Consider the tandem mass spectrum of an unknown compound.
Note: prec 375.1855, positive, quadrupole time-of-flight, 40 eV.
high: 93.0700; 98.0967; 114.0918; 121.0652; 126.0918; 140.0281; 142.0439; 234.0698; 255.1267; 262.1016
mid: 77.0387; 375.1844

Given [M+H]+, one obtains M = 375.1855 - 1.0073 = 374.1782 Da.
Accurate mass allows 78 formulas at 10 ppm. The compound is C19H26N4O2S (+1.5 ppm, 9 rings plus double bonds).
Sub-formulas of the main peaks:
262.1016 C13H16N3OS+, loss of C6H11NO
234.0698 C11H12N3OS+, loss of C8H15NO
142.0439 C5H8N3S+, loss of C14H19NO2
121.0652 C8H9O+, loss of C11H18N4OS
114.0918 C6H12NO+, loss of C13H15N3OS
98.0967 C6H12N+, loss of C13H15N3O2S
93.0700 C7H9+, loss of C12H18N4O2S
Putative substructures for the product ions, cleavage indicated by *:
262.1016 *Cc1nnc(SCCOc2ccccc2)n1CC
121.0652 *CCOc1ccccc1
114.0918 *N1CCCCCC1=O
Conclusion: 1-({4-ethyl-5-[(2-phenoxyethyl)sulfanyl]-4H-1,2,4-triazol-3-yl}methyl)azepan-2-one, C19H26N4O2S, CCn1c(CN2CCCCCC2=O)nnc1SCCOc1ccccc1.
